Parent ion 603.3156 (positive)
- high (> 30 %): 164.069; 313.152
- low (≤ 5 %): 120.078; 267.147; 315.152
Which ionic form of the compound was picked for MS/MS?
[2M+Na]+
Mass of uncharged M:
290.1630
What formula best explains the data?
C16H22N2O3
What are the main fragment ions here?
313.152 C16H22N2NaO3+, 267.147 C15H20N2NaO+, 164.069 C7H11NNaO2+
Structure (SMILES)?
CCN(C(=O)CN1CCCCC1C(=O)O)c1ccccc1
Which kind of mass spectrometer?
Bruker timsTOF Pro 2
CE:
20/40/60 eV combined
CCS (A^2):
244.0
